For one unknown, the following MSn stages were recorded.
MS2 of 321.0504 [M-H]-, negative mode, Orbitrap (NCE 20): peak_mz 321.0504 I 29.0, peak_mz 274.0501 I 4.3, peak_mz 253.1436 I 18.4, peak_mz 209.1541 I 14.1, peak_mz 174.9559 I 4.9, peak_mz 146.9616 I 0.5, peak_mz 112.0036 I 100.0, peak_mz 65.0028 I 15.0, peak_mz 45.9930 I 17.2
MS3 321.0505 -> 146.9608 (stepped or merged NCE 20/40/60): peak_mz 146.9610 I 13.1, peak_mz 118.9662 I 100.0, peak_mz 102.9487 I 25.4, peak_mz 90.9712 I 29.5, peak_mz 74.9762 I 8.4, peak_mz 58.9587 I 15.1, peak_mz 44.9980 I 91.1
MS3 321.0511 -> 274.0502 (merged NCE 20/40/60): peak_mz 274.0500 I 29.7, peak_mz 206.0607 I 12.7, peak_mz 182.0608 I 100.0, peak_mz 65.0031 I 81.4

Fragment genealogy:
C17H9N2O5- -(HNO2)-> C17H8NO3-
FORMULA: C17H10N2O5
SMILES: O=C(Nc1ccc2c(c1)oc1ccccc12)c1ccc([N+](=O)[O-])o1
